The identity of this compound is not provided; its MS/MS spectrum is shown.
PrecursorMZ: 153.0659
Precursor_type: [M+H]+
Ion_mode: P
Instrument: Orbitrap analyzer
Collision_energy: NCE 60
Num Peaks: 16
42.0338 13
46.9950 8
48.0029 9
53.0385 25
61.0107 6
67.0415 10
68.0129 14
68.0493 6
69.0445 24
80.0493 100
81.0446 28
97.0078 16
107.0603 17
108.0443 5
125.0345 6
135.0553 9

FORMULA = C7H8N2O2
SMILES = O=C(O)c1cnn2c1CCC2
NAME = 5,6-Dihydro-4H-pyrrolo[1,2-b]pyrazole-3-carboxylic acid
